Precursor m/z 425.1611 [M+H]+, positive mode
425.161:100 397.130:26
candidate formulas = C25H20N4O3 (+0.7 ppm), C17H21F5N4O3 (+1.0 ppm), C16H28F4O6S (-1.1 ppm); 101 CHNOPSFCl formulas within 5 ppm
formula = C25H20N4O3
neutral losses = C2H4 (ethylene) to 397.130
smiles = CCOC(=O)c1cccc(NC(=O)c2cnc(-c3ccccc3)nc2-c2ccncc2)c1
name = ETHYL 3-[2-PHENYL-4-(PYRIDIN-4-YL)PYRIMIDINE-5-AMIDO]BENZOATE
instrument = Orbitrap ID-X
collision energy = NCE 20
